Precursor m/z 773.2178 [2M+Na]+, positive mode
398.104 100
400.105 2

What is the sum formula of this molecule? C19H21NO5S. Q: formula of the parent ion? C38H42N2NaO10S2+. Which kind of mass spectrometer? Bruker timsTOF Pro 2. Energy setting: 40 eV. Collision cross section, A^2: 267.0.
